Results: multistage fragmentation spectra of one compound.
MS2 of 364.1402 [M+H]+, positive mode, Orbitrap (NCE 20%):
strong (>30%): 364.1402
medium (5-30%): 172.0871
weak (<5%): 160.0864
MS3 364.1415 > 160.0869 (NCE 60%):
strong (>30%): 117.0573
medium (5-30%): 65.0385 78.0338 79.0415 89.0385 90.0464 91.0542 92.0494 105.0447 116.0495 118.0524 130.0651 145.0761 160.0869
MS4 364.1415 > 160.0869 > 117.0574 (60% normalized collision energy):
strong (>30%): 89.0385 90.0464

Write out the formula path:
C19H18N5O3+ -(C10H8N2O3)-> C9H10N3+ -(CH3N2)-> C8H7N+
formula	C19H17N5O3
smiles	Cn1nc(-c2cccnc2)cc1CNC(=O)Cn1c(=O)oc2ccccc21
